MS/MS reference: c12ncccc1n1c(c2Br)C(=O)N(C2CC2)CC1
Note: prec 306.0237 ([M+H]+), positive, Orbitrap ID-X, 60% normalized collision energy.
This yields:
```text
144.0679 [1000] C9H8N2+
170.0711 [761] C10H8N3+
143.0601 [687] C9H7N2+
82.0649 [652] C5H8N+
222.9865 [454] C9H8BrN2+
288.0130 [446] C13H11BrN3+
195.9629 [441] C7H5BrN2+
306.0236 [368] C13H13BrN3O+
208.9708 [353] C8H6BrN2+
212.9656 [344]
118.0523 [338] C7H6N2+
196.9707 [323] C7H6BrN2+
209.9786 [291] C8H7BrN2+
212.0818 [279] C12H10N3O+
265.9922 [271] C10H9BrN3O+
```
